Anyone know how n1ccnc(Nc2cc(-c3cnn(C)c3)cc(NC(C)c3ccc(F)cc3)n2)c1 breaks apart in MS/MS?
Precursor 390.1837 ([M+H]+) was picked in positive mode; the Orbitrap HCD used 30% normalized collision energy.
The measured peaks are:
{"data": [[123.0601,100,"C8H8F+"],[268.1310,71,"C13H14N7+"],[268.1633,4]]}
